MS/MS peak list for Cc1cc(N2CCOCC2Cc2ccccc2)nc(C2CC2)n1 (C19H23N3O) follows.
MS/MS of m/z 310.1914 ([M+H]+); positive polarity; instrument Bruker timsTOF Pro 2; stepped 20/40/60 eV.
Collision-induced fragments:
strong (>30%): 310.1924 [C19H24N3O+]
medium (5-30%): 133.0766 [C8H9N2+] 161.1052 174.1031 [C10H12N3+] 176.1187 [C10H14N3+] 188.1189 [C11H14N3+] 189.1261
